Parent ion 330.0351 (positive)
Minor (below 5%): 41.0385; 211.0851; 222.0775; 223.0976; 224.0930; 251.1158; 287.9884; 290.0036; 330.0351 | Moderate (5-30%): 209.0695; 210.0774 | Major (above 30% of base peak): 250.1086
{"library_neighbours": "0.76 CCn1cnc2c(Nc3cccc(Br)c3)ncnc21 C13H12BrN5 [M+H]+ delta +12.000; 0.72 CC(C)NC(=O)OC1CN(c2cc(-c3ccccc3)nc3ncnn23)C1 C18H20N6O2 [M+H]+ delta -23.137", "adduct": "[M+H]+", "formula": "C14H12BrN5", "fragments": "250.1086 C14H12N5+; 222.0775 C12H8N5+; 210.0774 C11H8N5+; 209.0695 C11H7N5+", "neutral_losses": "BrH (hydrogen bromide) to 250.1086", "smiles": "C1CC1n1cnc2c(Nc3ccccc3Br)ncnc21", "instrument": "Orbitrap ID-X", "collision_energy": "NCE 60"}
